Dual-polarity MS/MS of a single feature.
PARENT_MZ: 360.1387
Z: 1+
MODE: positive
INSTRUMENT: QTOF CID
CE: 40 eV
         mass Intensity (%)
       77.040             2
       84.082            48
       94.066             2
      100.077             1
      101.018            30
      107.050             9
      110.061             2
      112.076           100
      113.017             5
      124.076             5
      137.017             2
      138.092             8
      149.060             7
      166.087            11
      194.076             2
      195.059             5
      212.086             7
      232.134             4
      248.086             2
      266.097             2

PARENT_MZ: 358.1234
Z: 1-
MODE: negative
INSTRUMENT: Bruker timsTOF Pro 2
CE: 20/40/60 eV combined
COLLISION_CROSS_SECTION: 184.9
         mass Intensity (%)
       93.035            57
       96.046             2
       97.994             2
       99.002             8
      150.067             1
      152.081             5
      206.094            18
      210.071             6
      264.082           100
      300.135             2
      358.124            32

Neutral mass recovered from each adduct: 359.1314 from 360.1387 as [M+H]+; 359.1307 from 358.1234 as [M-H]-.
Q: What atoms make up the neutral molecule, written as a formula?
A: C18H21N3O3S
Q: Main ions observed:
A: from the [M+H]+ precursor, 166.087 C9H12NO2+; 112.076 C6H10NO+; 107.050 C7H7O+; 101.018 C3H5N2S+; 84.082 C5H10N+
Q: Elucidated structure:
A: O=C(Nc1nccs1)C1CCCN(C(=O)CCOc2ccccc2)C1
